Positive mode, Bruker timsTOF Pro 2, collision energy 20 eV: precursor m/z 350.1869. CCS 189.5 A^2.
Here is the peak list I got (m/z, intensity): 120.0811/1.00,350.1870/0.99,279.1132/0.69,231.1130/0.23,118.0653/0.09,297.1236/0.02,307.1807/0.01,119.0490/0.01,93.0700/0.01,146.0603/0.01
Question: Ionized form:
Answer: [M+H]+
Question: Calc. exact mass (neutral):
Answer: 349.1790
Question: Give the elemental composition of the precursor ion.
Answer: C21H24N3O2+
Question: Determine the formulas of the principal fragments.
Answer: 279.1132 C17H15N2O2+, 231.1130 C13H15N2O2+, 120.0811 C8H10N+, 118.0653 C8H8N+
Question: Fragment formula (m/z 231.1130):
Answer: C13H15N2O2+
Question: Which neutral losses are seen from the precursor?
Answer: C4H9N (pyrrolidine) to 279.1132
Question: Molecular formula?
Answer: C21H23N3O2
Question: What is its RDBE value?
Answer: 12
Question: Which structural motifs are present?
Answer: amide; urea; benzene ring; pyrrolidine
Question: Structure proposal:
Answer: C1CCN(C(=O)c2cccc(CNC(=O)N3Cc4ccccc4C3)c2)C1
